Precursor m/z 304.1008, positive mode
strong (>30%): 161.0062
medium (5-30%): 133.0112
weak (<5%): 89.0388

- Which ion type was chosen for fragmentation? [M+H]+
- Monoisotopic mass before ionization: 303.0929
- Which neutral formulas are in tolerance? C16H15ClFN3 (-1.1 ppm), C7H19FN5O3PS (+1.6 ppm), C16H17NO3S (+2.0 ppm), C11H18ClN5OS (+4.8 ppm); 45 CHNOPSFCl formulas within 10 ppm
- Suggest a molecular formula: C16H17NO3S
- Annotate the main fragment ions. 161.0062 C9H5OS+, 133.0112 C8H5S+
- Name: 3-[1-(1-benzothiophen-2-yl)-N-cyclopropylformamido]-2-methylpropanoic acid
- Proposed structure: c1cccc2sc(C(=O)N(CC(C)C(=O)O)C3CC3)cc12
- Which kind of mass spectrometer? Bruker timsTOF Pro 2
- CE: 40 eV
